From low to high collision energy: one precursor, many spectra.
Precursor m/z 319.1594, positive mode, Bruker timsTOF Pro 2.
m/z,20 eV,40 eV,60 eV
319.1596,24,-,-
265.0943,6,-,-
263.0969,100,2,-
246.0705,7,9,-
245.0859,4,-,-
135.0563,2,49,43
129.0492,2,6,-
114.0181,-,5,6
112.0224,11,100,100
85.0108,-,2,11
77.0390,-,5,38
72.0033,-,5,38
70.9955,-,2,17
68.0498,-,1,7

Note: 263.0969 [C12H15N4OS+] is the top peak at low CE, replaced by 112.0224 [C5H6NS+] once the energy is high.
Question: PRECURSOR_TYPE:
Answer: [M+H]+
Question: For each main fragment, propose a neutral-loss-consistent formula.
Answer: 263.0969 C12H15N4OS+, 135.0563 C7H7N2O+, 112.0224 C5H6NS+
Question: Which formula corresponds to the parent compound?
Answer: C16H22N4OS
Question: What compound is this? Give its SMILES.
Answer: Cc1csc(CNC(=O)c2cc(C3CC3)nn2C(C)(C)C)n1
